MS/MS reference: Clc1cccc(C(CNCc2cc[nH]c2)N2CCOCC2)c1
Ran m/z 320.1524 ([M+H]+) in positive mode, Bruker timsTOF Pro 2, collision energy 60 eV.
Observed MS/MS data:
[169.089 4] C12H11N+
[168.081 18] C12H10N+
[154.066 4] C11H8N+
[154.042 6] C8H9ClN+
[130.066 5] C9H8N+
[125.016 6] C7H6Cl+
[119.074 44] C8H9N+
[118.066 26] C8H8N+
[103.055 5] C8H7+
[91.055 7] C7H7+
[88.077 13] C4H10NO+
[80.051 100] C5H6N+
